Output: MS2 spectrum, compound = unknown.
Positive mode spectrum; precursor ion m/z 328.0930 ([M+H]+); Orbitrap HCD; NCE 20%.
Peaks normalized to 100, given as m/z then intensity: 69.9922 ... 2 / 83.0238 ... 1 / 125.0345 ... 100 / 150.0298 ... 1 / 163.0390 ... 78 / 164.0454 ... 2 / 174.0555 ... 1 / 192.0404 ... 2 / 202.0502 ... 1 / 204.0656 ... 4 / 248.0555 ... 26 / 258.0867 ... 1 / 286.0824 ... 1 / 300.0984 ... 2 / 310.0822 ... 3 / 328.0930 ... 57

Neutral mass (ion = [M+H]+): 328.0930 - 1.0073 = 327.0857 Da.
Even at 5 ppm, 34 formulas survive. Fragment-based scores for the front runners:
C8H15ClFN7O4 -0.3 ppm, 97%
C16H13N3O5 +0.6 ppm, 100%
C14H15F2N3O2S +1.3 ppm, 100%
C11H16F3N3O3S -2.2 ppm, 94%
C13H14FN3O6 -2.9 ppm, 98%
Equal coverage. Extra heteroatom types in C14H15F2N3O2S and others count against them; C16H13N3O5 stands (+0.6 ppm, RDBE 12).
Fragment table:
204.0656 C11H10NO3+, loss of C5H4N2O2
125.0345 C5H5N2O2+, loss of C11H9NO3
Annotation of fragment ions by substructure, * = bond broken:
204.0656 *c1cc(-c2ccc3c(c2)OCCO3)on1
125.0345 *C(=O)Nc1cc(C)on1
Spectrum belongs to 5-(2,3-dihydro-1,4-benzodioxin-6-yl)-N-(5-methyl-1,2-oxazol-3-yl)-1,2-oxazole-3-carboxamide (C16H13N3O5); structure given as c12ccc(-c3cc(C(=O)Nc4cc(C)on4)no3)cc1OCCO2.
